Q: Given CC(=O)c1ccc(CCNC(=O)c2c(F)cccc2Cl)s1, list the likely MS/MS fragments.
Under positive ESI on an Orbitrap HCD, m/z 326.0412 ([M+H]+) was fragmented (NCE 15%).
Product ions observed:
#	Mass	rel_int (%)	annotation
1	326.0408	4	C15H14ClFNO2S+
2	284.0306	20	C13H12ClFNOS+
3	174.0116	42	C7H6ClFNO+
4	156.9850	5	C7H3ClFO+
5	153.0367	100	C8H9OS+
6	111.0262	3	C6H7S+
